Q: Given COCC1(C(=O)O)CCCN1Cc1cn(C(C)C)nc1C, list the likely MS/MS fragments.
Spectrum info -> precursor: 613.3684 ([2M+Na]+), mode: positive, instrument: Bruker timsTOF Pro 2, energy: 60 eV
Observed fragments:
95.0613/56 118.0635/7 137.1079/100 182.0803/3
Collision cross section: 267.5
